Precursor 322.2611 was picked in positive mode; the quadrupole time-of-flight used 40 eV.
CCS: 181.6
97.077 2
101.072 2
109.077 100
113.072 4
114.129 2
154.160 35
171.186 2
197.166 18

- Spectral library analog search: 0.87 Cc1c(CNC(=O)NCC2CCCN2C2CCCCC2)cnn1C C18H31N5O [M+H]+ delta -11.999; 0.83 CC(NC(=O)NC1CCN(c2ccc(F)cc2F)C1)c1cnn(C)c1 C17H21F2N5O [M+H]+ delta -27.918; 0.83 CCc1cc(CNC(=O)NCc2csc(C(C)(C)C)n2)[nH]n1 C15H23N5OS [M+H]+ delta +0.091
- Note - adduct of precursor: [M+H]+
- If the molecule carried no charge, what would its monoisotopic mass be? 321.2529
- Possible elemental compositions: C16H36ClN3O (-2.7 ppm), C17H31N5O (+3.0 ppm), C16H35NO5 (+7.2 ppm); 6 CHNOPSFCl formulas within 10 ppm
- Chemical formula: C17H31N5O
- Annotate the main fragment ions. 197.166 C11H21N2O+; 154.160 C10H20N+; 113.072 C5H9N2O+; 109.077 C6H9N2+
- Structural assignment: C1C(C)CC(C)CN1CC(C)NC(=O)NCc1cnn(C)c1C
